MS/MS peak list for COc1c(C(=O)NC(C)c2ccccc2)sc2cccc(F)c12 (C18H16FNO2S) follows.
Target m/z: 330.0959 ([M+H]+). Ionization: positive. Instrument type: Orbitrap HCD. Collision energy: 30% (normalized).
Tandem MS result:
105.0695 75 C8H9+
209.0065 100 C10H6FO2S+
226.0331 36 C10H9FNO2S+
